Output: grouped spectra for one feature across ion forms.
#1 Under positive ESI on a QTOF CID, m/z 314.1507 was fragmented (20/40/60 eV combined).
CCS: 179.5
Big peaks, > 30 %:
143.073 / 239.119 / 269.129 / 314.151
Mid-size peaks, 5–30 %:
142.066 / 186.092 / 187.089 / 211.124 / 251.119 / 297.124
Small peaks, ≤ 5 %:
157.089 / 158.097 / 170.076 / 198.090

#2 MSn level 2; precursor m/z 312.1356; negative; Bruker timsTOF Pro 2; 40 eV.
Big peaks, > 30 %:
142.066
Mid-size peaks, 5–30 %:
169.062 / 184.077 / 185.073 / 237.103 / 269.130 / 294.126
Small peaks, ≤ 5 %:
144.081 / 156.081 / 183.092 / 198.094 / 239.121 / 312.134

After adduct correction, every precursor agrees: 313.1434 from 314.1507 as [M+H]+, 313.1429 from 312.1356 as [M-H]-.
Formula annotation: C17H19N3O3. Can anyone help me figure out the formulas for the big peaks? from the [M-H]- precursor, 294.126 C17H16N3O2-; 269.130 C16H17N2O2-; 237.103 C15H13N2O-; 169.062 C7H9N2O3-; 142.066 C10H8N-. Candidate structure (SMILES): Cc1ccnc2ccc(C(=O)NC3(C(N)=O)CCOCC3)cc12.
